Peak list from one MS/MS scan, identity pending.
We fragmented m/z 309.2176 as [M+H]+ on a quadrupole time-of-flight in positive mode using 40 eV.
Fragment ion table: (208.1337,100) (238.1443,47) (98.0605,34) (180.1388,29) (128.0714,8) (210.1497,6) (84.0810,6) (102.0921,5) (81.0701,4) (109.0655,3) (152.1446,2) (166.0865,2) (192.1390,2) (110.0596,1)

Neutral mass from [M+H]+: 309.2176 - 1.0073 = 308.2103 Da.
Within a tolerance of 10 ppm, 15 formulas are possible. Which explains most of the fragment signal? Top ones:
C17H28N2O3 +1.1 ppm, 100%
C11H29N6O2P +4.4 ppm, 99%
C10H25FN8O2 +6.1 ppm, 98%
Assigned: C17H28N2O3; ppm error +1.1; rings + double bonds 5.
Product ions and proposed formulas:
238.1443 C13H20NO3+, loss of pyrrolidine (C4H9N)
210.1497 C12H20NO2+, loss of C5H9NO
208.1337 C12H18NO2+, loss of C5H11NO
180.1388 C11H18NO+, loss of C6H11NO2
128.0714 C6H10NO2+, loss of C11H19NO
98.0605 C5H8NO+, loss of C12H21NO2
84.0810 C5H10N+, loss of C12H19NO3; tetrahydropyridinium (piperidine type)
Fragment-to-structure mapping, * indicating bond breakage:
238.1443 *C(=O)C1CCCCC1C(=O)N1CCCC(O)C1
210.1497 *C1CCCCC1C(=O)N1CCCC(O)C1
208.1337 *C(=O)C1CCCCC1C(=O)N1CCCC1
180.1388 *C1CCCCC1C(=O)N1CCCC1
Identified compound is 1-[2-(pyrrolidine-1-carbonyl)cyclohexanecarbonyl]piperidin-3-ol; C17H28N2O3; O=C(C1CCCCC1C(=O)N1CCCC(O)C1)N1CCCC1
